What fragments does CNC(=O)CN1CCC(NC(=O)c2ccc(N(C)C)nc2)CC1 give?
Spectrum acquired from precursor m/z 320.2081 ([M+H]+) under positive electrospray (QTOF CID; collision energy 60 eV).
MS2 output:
65.038 = 3
67.054 = 2
77.039 = 4
78.034 = 8
79.042 = 21
80.049 = 9
92.049 = 10
93.058 = 13
94.065 = 92
96.081 = 2
104.049 = 8
105.045 = 3
106.053 = 19
121.077 = 15
149.071 = 100
